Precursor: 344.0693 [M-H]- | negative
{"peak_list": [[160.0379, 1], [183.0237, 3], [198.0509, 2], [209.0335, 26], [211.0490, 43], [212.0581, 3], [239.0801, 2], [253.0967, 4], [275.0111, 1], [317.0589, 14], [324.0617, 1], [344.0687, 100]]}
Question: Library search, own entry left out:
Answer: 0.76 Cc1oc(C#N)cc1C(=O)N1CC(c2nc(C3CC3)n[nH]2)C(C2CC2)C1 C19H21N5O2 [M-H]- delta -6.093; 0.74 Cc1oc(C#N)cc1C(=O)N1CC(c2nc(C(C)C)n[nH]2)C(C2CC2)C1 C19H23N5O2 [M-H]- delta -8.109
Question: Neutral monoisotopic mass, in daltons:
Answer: 345.0759
Question: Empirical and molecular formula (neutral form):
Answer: C14H14F3N3O2S
Question: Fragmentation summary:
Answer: 317.0589 C13H12F3N2O2S-; 211.0490 C10H6F3N2-; 209.0335 C10H4F3N2-; 183.0237 C7H7N2O2S-
Question: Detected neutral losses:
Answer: CHN (hydrogen cyanide) to 317.0589
Question: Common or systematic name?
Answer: N-(1-methylcyclopropyl)-1-[3-(trifluoromethyl)phenyl]-1H-pyrazole-4-sulfonamide
Question: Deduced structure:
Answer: CC1(NS(=O)(=O)c2cnn(-c3cccc(C(F)(F)F)c3)c2)CC1
Question: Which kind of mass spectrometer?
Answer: Bruker timsTOF Pro 2
Question: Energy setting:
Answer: 20 eV
Question: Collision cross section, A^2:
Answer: 178.1
